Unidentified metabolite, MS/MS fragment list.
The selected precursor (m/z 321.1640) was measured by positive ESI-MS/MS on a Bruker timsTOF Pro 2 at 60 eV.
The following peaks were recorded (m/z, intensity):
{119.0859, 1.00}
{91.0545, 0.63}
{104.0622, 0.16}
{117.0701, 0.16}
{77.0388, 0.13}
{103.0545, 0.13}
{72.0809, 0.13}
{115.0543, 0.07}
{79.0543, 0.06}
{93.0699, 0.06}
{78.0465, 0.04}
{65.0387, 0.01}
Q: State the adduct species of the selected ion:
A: [M+H]+
Q: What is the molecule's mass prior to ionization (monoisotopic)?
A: 320.1558
Q: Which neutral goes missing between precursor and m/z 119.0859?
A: C8H14N2O2S
Q: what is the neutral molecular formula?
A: C17H24N2O2S
Q: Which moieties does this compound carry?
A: amide, thioether, benzene ring, pyrrolidine
Q: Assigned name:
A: 2-{[(2,5-dimethylphenyl)methyl]sulfanyl}-N-[2-oxo-2-(pyrrolidin-1-yl)ethyl]acetamide
Q: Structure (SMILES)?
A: Cc1ccc(C)c(CSCC(=O)NCC(=O)N2CCCC2)c1
